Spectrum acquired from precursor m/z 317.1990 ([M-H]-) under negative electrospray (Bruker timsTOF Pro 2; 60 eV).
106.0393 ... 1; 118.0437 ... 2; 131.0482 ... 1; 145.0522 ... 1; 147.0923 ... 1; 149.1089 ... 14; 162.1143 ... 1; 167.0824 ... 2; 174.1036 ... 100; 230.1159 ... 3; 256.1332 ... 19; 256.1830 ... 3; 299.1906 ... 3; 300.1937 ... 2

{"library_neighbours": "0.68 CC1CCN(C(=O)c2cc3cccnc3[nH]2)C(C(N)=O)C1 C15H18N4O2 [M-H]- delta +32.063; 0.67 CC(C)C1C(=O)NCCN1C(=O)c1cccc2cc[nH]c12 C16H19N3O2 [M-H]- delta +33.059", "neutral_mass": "318.2056", "formula": "C17H26N4O2", "precursor_ion": "C17H25N4O2-", "fragments": "174.1036 C10H12N3-, 149.1089 C9H13N2-", "groups": "amide, pyrazole", "smiles": "NC(=O)C1(NC(=O)c2cc(C3CCCCC3)n[nH]2)CCCCC1", "name": "N-(1-carbamoylcyclohexyl)-3-cyclohexyl-1H-pyrazole-5-carboxamide"}
